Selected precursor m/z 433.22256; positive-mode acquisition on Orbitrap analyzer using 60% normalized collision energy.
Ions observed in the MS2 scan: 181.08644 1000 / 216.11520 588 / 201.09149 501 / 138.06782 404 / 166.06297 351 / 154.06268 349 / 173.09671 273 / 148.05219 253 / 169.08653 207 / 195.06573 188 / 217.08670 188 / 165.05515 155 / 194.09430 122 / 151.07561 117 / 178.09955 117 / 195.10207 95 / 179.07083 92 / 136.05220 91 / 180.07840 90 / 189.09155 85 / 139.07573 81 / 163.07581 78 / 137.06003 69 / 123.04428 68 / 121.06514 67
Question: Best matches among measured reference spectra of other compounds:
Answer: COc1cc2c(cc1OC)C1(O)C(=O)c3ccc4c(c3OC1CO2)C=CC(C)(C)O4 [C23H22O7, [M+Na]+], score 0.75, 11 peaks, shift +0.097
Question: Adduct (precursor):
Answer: [M+H]+
Question: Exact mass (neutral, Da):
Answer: 432.2148
Question: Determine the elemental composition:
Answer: C24H32O7
Question: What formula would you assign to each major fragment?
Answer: 216.11520 C14H16O2+, 201.09149 C13H13O2+, 181.08644 C10H13O3+, 166.06297 C9H10O3+, 138.06782 C8H10O2+
Question: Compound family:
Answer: Lignans, neolignans and related compounds > Furanoid lignans > Tetrahydrofuran lignans
Question: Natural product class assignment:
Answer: Shikimates and Phenylpropanoids / Lignans / Furanoid lignans
Question: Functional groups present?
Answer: methoxy, benzene ring
Question: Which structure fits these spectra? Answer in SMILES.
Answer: COc1cc(C2OC(c3cc(OC)c(OC)c(OC)c3)C(C)C2C)cc(OC)c1OC
Question: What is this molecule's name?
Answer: (2R,3R,4R,5R)-3,4-dimethyl-2,5-bis(3,4,5-trimethoxyphenyl)oxolane
